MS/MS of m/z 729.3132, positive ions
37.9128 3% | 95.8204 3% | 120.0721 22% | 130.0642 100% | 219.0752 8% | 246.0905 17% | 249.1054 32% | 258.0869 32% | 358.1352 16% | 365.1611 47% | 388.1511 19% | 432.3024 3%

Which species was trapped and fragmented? [2M+H]+
Neutral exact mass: 364.1535
State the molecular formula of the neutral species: C20H20N4O3
Please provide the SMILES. CC(=O)Nc1cc(NC(C)=O)cc(C(=O)NCc2cc3ccccc3[nH]2)c1
Annotated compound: 3,5-diacetamido-N-[(1H-indol-2-yl)methyl]benzamide
Instrument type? Bruker timsTOF Pro 2
Which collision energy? 40 eV
Collision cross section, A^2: 250.9
